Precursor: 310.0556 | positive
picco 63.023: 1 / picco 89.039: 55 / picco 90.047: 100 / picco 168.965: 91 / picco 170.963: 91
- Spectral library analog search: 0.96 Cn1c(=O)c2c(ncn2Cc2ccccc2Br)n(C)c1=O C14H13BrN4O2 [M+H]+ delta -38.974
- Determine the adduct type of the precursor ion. [M+H]+
- So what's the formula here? C13H16BrN3O
- Assign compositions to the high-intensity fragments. 168.965 C7H6Br+; 90.047 C7H6+; 89.039 C7H5+
- Molecular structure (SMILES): CCc1nc(CN(C)Cc2ccccc2Br)no1
- Which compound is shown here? [(2-bromophenyl)methyl][(5-ethyl-1,2,4-oxadiazol-3-yl)methyl]methylamine
- Which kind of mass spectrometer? Bruker timsTOF Pro 2
- Energy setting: 60 eV
- CCS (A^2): 158.5
